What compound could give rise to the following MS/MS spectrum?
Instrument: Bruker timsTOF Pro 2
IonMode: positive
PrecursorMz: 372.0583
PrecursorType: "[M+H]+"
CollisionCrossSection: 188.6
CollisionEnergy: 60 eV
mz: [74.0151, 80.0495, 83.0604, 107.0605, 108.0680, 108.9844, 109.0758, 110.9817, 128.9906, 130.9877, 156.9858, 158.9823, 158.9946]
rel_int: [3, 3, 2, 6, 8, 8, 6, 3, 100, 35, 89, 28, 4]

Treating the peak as [M+H]+ leaves a neutral of 372.0583 - 1.0073 = 371.0510 Da.
158 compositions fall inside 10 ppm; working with C15H15ClFN3O3S (+1.0 ppm; RDBE 9).
Product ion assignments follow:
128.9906 C6H3ClF+, loss of C9H13N3O3S
109.0758 C6H9N2+, loss of C9H7ClFNO3S
108.9844 C6H2Cl+, loss of C9H14FN3O3S
108.0680 C6H8N2+, loss of C9H8ClFNO3S
107.0605 C6H7N2+, loss of C9H9ClFNO3S
Substructure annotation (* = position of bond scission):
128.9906 *c1ccc(F)c(Cl)c1
109.0758 *CC(*)c1cnn(C)c1
108.9844 *c1ccc(*)c(Cl)c1
108.0680 *CC(*)c1cnn(C)c1
Match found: C15H15ClFN3O3S / Cn1cc(C2CS(=O)(=O)CCN2C(=O)c2ccc(F)c(Cl)c2)cn1
